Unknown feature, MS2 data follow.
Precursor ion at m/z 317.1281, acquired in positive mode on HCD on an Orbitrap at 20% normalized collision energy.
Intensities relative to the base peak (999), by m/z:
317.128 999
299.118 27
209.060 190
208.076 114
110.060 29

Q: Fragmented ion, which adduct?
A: [M+H]+
Q: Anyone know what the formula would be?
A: C20H16N2O2
Q: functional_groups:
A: amide, ketone, benzene ring, pyridine
Q: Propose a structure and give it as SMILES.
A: O=C(NCc1cccnc1)c1ccccc1C(=O)c1ccccc1
